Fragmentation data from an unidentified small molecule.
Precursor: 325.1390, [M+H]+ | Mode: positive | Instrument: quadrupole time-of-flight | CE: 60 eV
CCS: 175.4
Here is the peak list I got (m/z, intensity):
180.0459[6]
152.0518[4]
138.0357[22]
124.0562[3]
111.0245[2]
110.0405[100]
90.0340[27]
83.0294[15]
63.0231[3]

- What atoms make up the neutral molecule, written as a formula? C16H21FN2O2S
- SMILES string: CC(=O)Nc1cc(C(=O)N2CCSC(C(C)C)C2)ccc1F
